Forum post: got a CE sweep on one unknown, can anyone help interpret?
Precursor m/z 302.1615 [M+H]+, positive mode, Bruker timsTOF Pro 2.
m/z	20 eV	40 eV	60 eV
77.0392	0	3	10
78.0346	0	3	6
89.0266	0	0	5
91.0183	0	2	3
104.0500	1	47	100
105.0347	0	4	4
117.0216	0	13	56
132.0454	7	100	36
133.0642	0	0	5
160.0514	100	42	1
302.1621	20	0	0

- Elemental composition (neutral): C15H19N5O2
- Report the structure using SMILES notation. CCN1CCCN(C(=O)c2ccc3c(c2)nnn3C)CC1=O
